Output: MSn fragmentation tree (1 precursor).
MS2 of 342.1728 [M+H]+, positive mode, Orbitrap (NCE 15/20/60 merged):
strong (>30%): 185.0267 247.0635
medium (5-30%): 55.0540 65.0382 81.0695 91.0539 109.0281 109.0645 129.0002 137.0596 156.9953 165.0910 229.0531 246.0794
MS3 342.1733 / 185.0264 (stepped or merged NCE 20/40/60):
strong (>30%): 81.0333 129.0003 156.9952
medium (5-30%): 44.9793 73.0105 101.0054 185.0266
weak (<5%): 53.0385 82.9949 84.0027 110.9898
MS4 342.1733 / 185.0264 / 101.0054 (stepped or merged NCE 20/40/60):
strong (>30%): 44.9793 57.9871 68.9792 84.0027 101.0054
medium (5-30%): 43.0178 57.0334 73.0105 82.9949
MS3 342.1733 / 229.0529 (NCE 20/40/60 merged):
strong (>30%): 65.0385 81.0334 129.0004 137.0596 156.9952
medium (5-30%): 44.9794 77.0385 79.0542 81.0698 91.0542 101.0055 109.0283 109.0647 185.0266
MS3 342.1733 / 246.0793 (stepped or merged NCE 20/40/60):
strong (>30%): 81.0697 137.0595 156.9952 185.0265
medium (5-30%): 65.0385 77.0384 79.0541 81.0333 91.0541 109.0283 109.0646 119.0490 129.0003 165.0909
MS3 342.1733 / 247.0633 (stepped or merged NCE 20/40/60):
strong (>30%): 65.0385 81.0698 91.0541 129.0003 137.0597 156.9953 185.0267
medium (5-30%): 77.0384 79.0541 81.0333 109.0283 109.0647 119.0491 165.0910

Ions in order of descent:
C17H28NO4S+, minus C9H19NO gives C8H9O3S+
C17H28NO4S+, minus C7H15N gives C10H13O4S+
C17H28NO4S+, minus C7H12 gives C10H16NO4S+
1. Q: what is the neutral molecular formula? C17H27NO4S
2. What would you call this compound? N-cycloheptyl-2,5-diethoxybenzenesulfonamide
3. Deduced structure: C1CCCC(NS(=O)(=O)c2cc(OCC)ccc2OCC)CC1
